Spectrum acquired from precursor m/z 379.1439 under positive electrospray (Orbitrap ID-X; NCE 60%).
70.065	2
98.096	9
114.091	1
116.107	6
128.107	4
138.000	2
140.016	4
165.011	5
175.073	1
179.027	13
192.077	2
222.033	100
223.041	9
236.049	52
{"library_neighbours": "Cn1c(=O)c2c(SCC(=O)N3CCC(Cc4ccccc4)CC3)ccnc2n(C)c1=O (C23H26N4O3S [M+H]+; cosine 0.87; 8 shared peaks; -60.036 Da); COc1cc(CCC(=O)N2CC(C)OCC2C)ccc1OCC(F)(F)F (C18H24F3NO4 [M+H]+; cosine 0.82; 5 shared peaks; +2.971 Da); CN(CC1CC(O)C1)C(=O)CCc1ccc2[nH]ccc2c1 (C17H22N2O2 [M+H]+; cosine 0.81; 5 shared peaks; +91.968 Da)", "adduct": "[M+H]+", "candidate_formulas": "C10H22N10O2S2 (-0.6 ppm), C17H22N4O4S (+1.2 ppm), C19H23ClF4O (-1.9 ppm), C20H21F3N2S (-3.0 ppm); 65 CHNOPSFCl formulas within 5 ppm", "formula": "C17H22N4O4S", "fragments": "236.049 C10H10N3O2S+, 222.033 C9H8N3O2S+, 98.096 C6H12N+", "groups": "amide; thioether; pyridine; morpholine; pyrimidine", "smiles": "CC1CN(C(=O)CSc2ccnc3c2c(=O)n(C)c(=O)n3C)CC(C)O1"}
